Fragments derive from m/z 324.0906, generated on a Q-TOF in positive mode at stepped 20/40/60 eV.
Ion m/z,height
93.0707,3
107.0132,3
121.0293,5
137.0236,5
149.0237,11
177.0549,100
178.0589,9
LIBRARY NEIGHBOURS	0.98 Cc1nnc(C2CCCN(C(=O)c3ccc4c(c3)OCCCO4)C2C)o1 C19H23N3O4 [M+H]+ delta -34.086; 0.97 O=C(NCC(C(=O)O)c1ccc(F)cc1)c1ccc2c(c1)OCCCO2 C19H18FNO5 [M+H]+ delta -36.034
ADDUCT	[M+H]+
CANDIDATE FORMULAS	C7H19ClFN5O4S (+0.9 ppm), C15H17NO5S (+1.8 ppm), C10H12F3N5O4 (-2.5 ppm), C8H20ClF2N5S2 (+5.1 ppm); 65 CHNOPSFCl formulas within 10 ppm
FORMULA	C15H17NO5S
PRECURSOR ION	C15H18NO5S+
FRAGMENTS	177.0549 C10H9O3+; 149.0237 C8H5O3+; 137.0236 C7H5O3+; 121.0293 C7H5O2+; 107.0132 C6H3O2+; 93.0707 C7H9+
NAME	3-(3,4-dihydro-2H-1,5-benzodioxepine-7-amido)thiolane-3-carboxylic acid
SMILES	O=C(NC1(C(=O)O)CCSC1)c1ccc2c(c1)OCCCO2
